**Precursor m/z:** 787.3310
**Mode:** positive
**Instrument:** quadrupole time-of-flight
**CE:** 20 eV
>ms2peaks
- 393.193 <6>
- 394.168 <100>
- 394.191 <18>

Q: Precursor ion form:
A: [2M+H]+
Q: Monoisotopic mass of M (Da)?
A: 393.1601
Q: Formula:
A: C21H20FN5O2
